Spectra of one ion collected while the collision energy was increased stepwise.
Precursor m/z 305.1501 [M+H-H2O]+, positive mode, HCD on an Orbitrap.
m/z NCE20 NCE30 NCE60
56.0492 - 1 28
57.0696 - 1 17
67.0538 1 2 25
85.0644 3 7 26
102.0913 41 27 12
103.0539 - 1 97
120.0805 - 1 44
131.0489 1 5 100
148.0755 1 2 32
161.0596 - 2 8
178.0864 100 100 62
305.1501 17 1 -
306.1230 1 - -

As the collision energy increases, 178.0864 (C10H12NO2+) gives way to 131.0489 (C9H7O+) as the dominant ion.
1. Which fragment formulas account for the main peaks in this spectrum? 178.0864 C10H12NO2+; 148.0755 C9H10NO+; 131.0489 C9H7O+; 120.0805 C8H10N+; 103.0539 C8H7+; 102.0913 C5H12NO+; 85.0644 C5H9O+; 67.0538 C5H7+
2. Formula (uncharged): C16H22N2O5
3. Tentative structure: CC(O)(CNC(=O)NC1CCOCC1)c1ccc2c(c1)OCO2
